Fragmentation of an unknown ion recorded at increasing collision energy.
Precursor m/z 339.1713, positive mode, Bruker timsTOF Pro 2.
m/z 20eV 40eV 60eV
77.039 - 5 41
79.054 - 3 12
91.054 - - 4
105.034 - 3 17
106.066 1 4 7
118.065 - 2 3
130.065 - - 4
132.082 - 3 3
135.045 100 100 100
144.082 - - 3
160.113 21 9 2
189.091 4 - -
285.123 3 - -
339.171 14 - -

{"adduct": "[M+H]+", "fragments": "160.113 C11H14N+, 135.045 C8H7O2+, 105.034 C7H5O+, 79.054 C6H7+, 77.039 C6H5+", "formula": "C20H22N2O3", "smiles": "O=C(CN(CC1CC1)c1ccccc1)NCc1ccc2c(c1)OCO2"}
